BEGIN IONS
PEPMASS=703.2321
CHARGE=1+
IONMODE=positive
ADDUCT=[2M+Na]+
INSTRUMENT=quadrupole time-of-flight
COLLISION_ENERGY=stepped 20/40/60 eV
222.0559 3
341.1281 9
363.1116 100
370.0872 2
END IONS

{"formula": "C22H16N2O2", "groups": "amide; benzene ring", "smiles": "O=C(c1ccc2noc(-c3ccccc3)c2c1)N1CCc2ccccc21"}
